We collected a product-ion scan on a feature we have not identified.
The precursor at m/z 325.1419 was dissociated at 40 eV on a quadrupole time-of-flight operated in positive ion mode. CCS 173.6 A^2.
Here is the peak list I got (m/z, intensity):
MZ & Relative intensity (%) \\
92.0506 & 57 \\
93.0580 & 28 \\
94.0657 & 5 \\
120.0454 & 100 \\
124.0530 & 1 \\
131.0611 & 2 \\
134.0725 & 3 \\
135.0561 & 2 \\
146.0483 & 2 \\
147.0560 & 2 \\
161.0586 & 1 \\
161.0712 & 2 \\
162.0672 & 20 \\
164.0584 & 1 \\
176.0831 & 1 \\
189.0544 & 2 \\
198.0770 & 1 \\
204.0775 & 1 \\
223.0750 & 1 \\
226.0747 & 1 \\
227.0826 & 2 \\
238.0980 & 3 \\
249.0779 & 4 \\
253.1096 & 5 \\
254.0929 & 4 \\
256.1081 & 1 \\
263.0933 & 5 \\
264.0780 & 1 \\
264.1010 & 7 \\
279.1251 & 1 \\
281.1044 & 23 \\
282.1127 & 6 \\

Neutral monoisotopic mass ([M+H]+): 325.1419 - 1.0073 = 324.1346 Da
Candidates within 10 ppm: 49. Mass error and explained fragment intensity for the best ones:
C13H17FN6O3 0.0 ppm, 99%
C14H21N4O3P -1.6 ppm, 89%
C16H16N6O2 +3.5 ppm, 100%
C11H17ClN10 +6.2 ppm, 95%
C11H16F4N6O +7.6 ppm, 89%
Going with C16H16N6O2 here - most fragments fit it, +3.5 ppm off, RDBE 12.
Working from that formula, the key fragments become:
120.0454 C7H6NO+, loss of C9H11N5O
94.0657 C6H8N+, loss of C10H9N5O2
93.0580 C6H7N+, loss of C10H10N5O2
92.0506 C6H6N+, loss of C10H11N5O2
Solution: N-[4-methoxy-3-(5-methyl-1H-1,2,3,4-tetrazol-1-yl)phenyl]-6-methylpyridine-3-carboxamide (C16H16N6O2), SMILES c1cc(C(=O)Nc2ccc(OC)c(-n3nnnc3C)c2)cnc1C.
